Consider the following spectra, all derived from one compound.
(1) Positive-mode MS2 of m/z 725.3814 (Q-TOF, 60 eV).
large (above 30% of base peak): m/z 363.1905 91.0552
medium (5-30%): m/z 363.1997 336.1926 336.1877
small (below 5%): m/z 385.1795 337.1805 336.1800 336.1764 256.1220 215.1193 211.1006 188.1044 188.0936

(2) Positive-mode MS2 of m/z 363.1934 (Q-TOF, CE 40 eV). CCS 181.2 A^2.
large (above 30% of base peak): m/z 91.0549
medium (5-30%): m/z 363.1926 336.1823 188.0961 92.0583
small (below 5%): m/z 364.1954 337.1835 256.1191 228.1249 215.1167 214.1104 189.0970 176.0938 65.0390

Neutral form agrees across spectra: 362.1871 from 725.3814 as [2M+H]+; 362.1861 from 363.1934 as [M+H]+.
1. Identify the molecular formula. C20H22N6O
2. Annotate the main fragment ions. from the [2M+H]+ precursor, 363.1905 C20H23N6O+, 91.0552 C7H7+
3. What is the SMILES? O=C1CC(CNc2ncnc3c2ncn3C2CC2)CN1Cc1ccccc1
